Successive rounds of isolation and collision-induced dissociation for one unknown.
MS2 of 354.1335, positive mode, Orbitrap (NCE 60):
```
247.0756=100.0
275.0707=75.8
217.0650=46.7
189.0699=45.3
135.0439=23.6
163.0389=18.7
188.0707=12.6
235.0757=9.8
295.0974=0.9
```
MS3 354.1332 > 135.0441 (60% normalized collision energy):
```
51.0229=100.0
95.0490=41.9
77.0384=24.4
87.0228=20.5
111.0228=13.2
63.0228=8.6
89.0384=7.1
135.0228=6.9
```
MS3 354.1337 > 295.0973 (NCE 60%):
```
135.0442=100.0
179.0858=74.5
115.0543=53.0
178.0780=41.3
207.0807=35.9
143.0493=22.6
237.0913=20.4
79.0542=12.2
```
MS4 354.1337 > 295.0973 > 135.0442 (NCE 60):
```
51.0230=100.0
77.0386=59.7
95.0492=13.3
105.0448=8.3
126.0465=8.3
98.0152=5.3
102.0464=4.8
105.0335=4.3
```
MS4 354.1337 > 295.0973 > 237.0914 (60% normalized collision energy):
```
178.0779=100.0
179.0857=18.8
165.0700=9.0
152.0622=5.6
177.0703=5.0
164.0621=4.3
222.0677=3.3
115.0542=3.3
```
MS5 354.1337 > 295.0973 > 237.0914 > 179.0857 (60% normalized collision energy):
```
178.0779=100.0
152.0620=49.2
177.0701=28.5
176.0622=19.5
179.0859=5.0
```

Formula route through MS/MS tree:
C20H20NO5+ -(C12H13NO3)-> C8H7O2+
C20H20NO5+ -(C2H5NO)-> C18H15O4+ -(C10H8O2)-> C8H7O2+
C20H20NO5+ -(C2H5NO)-> C18H15O4+ -(C2H2O2)-> C16H13O2+ -(C2H2O2)-> C14H11+
- Which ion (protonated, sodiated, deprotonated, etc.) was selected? [M+H]+
- Formula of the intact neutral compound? C20H19NO5
- Chemical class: Hexahydrobenzophenanthridine alkaloids
- Elucidated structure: c12c(ccc3c1OCO3)C1C(O)Cc3cc4c(cc3C1N(C)C2)OCO4
- Library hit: Chelidonine
